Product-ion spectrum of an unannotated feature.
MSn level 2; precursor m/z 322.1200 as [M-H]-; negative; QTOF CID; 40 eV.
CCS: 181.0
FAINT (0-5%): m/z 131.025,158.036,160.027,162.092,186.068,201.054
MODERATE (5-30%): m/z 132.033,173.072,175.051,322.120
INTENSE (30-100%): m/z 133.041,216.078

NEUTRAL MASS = 323.1270
PRECURSOR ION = C18H16N3O3-
FRAGMENTS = 216.078 C11H10N3O2-, 133.041 C7H5N2O-, 132.033 C7H4N2O-
FORMULA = C18H17N3O3
RDBE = 12
GROUPS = amide, benzene ring, imidazole
SMILES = CC1COc2ccccc2CN1C(=O)c1ccc2[nH]c(=O)[nH]c2c1
NAME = 5-(3-methyl-2,3,4,5-tetrahydro-1,4-benzoxazepine-4-carbonyl)-2,3-dihydro-1H-1,3-benzodiazol-2-one
